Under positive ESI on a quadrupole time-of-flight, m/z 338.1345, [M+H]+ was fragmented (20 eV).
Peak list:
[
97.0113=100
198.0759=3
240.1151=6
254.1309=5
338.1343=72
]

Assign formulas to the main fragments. 254.1309 C12H17FN3O2+, 240.1151 C11H15FN3O2+. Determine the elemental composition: C16H20FN3O2S. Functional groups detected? amide; tertiary amine; pyrrolidine; thiophene. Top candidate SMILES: c1(C(=O)N(C)CC2CC(F)CN2Cc2cccs2)cc(C)no1.
